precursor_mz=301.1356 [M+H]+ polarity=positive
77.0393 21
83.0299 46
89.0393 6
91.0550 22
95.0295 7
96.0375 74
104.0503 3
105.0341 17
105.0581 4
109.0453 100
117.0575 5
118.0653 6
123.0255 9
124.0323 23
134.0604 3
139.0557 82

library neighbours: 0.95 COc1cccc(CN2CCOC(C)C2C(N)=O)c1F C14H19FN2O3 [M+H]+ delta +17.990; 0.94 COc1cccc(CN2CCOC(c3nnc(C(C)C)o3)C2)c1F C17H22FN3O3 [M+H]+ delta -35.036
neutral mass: 300.1274
formula: C17H17FN2O2
fragments: 139.0557 C8H8FO+, 109.0453 C7H6F+, 96.0375 C6H5F+
diagnostic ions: 109.0453 = fluorobenzyl
smiles: COc1cccc(CNc2ccc3c(c2)C(=O)NCC3)c1F
instrument: Bruker timsTOF Pro 2
collision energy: 60 eV
ccs: 167.2
